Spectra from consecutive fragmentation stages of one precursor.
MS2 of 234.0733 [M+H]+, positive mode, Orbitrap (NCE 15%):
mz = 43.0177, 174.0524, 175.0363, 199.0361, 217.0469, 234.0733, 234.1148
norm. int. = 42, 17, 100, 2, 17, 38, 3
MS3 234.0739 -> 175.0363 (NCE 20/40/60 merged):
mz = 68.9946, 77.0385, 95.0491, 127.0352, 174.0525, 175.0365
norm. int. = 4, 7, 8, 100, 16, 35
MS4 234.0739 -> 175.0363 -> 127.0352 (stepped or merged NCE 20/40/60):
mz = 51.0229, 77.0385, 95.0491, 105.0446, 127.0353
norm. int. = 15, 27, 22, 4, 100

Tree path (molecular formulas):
C10H11F3NO2+ -(C2H5NO)-> C8H6F3O+ -(CHFO)-> C7H5F2+
FORMULA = C10H10F3NO2
SMILES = NC(CC(=O)O)c1ccc(C(F)(F)F)cc1
